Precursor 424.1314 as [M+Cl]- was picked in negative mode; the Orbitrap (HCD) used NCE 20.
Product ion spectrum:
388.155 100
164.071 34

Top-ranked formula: C24H23NO4. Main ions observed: 388.155 C24H22NO4-. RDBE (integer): 14. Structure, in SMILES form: CCC(Oc1cccc(NC(=O)c2cccc(OC)c2)c1)C(=O)c1ccccc1.
